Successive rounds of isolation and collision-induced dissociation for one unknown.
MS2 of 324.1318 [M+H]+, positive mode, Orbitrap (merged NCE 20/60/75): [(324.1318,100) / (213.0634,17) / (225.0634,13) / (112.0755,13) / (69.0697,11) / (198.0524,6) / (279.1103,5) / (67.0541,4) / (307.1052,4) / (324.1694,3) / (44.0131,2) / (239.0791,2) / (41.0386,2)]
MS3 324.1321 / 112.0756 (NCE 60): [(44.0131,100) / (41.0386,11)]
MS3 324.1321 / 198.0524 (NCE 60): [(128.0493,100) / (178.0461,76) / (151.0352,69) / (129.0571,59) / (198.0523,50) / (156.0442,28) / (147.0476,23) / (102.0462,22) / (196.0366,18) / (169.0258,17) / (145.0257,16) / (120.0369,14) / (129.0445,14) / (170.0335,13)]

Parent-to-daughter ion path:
C16H17F3N3O+, minus C10H7F3N2 gives C6H10NO+
C16H17F3N3O+, minus C6H10N2O gives C10H7F3N+
Assigned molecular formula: C16H16F3N3O. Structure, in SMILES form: NC(=O)C1CCN(c2ccnc3cc(C(F)(F)F)ccc23)CC1.
